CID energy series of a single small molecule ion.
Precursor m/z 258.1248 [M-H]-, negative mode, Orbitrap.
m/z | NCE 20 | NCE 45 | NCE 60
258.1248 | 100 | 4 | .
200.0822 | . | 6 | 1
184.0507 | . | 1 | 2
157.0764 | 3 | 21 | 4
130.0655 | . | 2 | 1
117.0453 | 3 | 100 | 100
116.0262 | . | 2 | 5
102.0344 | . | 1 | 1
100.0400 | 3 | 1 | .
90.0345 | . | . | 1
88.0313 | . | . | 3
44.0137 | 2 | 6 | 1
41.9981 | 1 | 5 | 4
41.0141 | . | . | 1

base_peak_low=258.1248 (C14H16N3O2-); base_peak_high=117.0453 (C7H5N2-)
- Which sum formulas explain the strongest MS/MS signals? 117.0453 C7H5N2-
- Which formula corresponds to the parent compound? C14H17N3O2
- Best-matching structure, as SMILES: CC1CN(C(=O)c2n[nH]c3ccccc23)CCCO1
